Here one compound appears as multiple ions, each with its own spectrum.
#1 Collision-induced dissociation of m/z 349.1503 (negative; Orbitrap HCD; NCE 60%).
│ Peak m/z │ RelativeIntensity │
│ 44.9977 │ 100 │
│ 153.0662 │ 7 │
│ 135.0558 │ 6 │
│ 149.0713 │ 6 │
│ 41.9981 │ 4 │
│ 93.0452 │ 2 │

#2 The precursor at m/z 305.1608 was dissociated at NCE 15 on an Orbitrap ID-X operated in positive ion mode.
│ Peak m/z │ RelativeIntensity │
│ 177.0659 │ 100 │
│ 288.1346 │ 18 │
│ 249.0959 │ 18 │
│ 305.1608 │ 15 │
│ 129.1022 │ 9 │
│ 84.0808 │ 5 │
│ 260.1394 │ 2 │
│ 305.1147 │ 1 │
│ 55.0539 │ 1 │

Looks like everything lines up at 304.1521 from 349.1503 as [M+HCOO]-; 304.1535 from 305.1608 as [M+H]+ neutral.
Formula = C15H20N4O3
Fragments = from the [M+H]+ precursor, 288.1346 C15H18N3O3+; 177.0659 C9H9N2O2+; 129.1022 C6H13N2O+; 84.0808 C5H10N+
Smiles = NC(=O)C1CCCCN1C(=O)Cn1cnc2c(c1=O)CCC2
